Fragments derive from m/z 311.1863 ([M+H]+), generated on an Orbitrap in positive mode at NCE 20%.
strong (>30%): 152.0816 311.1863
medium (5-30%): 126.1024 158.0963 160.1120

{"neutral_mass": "310.1794", "precursor_ion": "C18H23N4O+", "fragments": "160.1120 C11H14N+, 158.0963 C11H12N+, 152.0816 C7H10N3O+, 126.1024 C6H12N3+", "formula": "C18H22N4O", "rdbe": "10", "groups": "amide; benzene ring; indole; pyrazole", "smiles": "CCc1cc(NC(=O)C(C)c2cn(C)c3ccccc23)n(C)n1"}
